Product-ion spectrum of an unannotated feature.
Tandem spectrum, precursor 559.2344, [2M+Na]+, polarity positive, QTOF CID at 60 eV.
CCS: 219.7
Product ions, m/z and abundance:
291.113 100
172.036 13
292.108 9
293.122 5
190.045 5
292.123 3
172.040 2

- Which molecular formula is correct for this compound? C13H17FN2O3
- Canonical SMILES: N1(C(=O)Cn2ccc(C)cc2=O)CC(F)CC1CO
